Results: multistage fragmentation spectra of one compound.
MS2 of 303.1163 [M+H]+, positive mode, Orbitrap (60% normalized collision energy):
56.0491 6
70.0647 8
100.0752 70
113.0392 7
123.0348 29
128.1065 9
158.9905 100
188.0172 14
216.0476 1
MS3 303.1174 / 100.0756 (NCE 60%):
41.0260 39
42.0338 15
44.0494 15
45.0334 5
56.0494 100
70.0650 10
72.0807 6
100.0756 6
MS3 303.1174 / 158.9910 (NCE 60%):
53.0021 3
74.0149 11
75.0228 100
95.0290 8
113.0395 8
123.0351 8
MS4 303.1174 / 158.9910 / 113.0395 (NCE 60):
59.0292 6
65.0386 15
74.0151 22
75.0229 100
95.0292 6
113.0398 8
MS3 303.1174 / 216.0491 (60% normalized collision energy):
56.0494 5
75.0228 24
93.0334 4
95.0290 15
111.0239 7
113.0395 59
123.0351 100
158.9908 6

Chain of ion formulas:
C13H20FN2O3S+, minus C8H10FNO2S gives C5H10NO+
C13H20FN2O3S+, minus C7H16N2O gives C6H4FO2S+
C13H20FN2O3S+, minus C4H9NO gives C9H11FNO2S+
- Molecular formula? C13H19FN2O3S
- Name: 2-fluoro-N-(3-morpholin-4-ylpropyl)benzenesulfonamide
- Putative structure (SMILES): O=S(=O)(NCCCN1CCOCC1)c1ccccc1F
